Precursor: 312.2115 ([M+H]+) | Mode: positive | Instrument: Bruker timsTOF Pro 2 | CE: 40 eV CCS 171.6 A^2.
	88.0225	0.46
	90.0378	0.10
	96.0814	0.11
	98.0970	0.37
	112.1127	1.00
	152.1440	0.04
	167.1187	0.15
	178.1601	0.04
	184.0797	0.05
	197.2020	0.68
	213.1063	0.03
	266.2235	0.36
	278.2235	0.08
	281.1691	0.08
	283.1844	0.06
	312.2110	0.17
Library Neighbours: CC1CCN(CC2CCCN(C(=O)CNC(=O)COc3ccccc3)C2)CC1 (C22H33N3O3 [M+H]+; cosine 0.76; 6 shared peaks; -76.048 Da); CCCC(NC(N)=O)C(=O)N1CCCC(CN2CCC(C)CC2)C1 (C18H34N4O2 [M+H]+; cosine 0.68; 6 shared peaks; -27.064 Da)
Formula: C16H29N3OS
Fragments: 197.2020 C12H25N2+; 112.1127 C7H14N+; 88.0225 C3H6NS+
Smiles: N1CSCC1C(=O)N1CCCC(CN2CCCCC2C)C1
